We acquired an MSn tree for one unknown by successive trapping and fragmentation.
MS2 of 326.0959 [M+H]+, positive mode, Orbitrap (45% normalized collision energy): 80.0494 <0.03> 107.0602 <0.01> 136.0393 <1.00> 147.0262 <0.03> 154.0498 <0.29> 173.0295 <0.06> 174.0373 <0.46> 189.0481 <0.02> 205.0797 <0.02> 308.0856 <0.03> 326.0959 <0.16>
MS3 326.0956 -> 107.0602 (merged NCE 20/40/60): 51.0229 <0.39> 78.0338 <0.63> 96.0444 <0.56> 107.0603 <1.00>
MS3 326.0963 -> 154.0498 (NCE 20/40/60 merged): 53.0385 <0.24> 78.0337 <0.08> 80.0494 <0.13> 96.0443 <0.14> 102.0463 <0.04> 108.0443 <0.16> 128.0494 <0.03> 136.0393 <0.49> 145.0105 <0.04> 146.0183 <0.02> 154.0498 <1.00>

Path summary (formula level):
C17H16N3O2S+ -(C11H9NO2S)-> C6H7N2+
Give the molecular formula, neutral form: C17H15N3O2S. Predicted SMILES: COc1ncccc1C(=O)NCc1cncc(-c2ccsc2)c1.
